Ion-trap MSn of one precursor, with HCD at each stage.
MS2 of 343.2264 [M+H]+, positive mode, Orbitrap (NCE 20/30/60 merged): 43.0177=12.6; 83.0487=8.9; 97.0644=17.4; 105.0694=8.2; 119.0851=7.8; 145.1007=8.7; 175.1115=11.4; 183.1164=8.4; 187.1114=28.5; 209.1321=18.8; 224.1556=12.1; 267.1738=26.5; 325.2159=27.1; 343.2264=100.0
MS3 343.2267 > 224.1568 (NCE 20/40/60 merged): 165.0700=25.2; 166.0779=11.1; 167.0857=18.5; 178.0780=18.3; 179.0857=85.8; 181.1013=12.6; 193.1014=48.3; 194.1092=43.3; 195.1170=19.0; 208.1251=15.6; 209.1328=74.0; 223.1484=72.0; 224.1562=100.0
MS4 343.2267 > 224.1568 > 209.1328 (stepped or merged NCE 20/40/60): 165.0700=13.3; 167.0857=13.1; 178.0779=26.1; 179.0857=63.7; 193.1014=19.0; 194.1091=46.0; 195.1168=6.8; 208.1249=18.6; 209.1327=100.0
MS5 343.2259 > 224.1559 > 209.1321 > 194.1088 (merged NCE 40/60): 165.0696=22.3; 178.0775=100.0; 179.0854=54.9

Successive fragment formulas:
C22H31O3+ -(C5H11O3)-> C17H20+ -(CH3)-> C16H17+ -(CH3)-> C15H14+
Q: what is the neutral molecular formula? C22H30O3
Elucidated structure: CC(=O)C1(O)CCC2C3C=C(C)C4=CC(=O)CCC4(C)C3CCC21C
Structure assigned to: megestrol
